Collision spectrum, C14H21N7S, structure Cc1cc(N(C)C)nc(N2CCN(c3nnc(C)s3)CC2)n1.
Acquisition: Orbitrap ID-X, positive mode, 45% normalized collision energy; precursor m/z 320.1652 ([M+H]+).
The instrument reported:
142.043|161 "C5H8N3S+"
154.097|25
168.059|51 "C7H10N3S+"
179.129|999 "C9H15N4+"
205.145|248 "C11H17N4+"
264.128|67
320.165|35 "C14H22N7S+"
